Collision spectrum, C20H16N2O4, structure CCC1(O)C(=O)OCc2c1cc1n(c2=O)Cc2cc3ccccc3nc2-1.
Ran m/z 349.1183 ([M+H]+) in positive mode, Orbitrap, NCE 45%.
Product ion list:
> 30 % at m/z 305.1286 [C19H17N2O2+] 249.1024 [C16H13N2O+] 248.0946 [C16H12N2O+] 220.0997 [C15H12N2+].
5–30 % at m/z 221.1076 [C15H13N2+] 168.0683 277.1337 [C18H17N2O+] 57.0335 [C3H5O+] 246.0788 [C16H10N2O+] 349.1190 [C20H17N2O4+] 181.0761 259.1228 [C18H15N2+].
